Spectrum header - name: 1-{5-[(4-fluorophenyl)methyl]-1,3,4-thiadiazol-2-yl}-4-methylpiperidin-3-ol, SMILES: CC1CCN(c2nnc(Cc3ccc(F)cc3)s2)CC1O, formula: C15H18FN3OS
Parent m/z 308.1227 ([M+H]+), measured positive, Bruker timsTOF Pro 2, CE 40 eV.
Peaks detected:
222.050   100.0 = C10H9FN3S+; 109.046   75.7 = C7H6F+; 193.024   32.6 = C9H6FN2S+; 262.081   26.2 = C13H13FN3S+; 290.112   13.8 = C15H17FN3S+; 308.122   6.7 = C15H19FN3OS+; 163.067   6.0; 248.066   5.6 = C12H11FN3S+; 135.049   3.7; 210.050   2.3 = C9H9FN3S+; 97.089   2.0 = C6H11N+
